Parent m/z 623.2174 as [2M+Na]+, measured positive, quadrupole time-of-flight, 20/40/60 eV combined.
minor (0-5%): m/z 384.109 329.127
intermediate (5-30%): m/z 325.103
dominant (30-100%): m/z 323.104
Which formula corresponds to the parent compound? C13H20N2O4S.
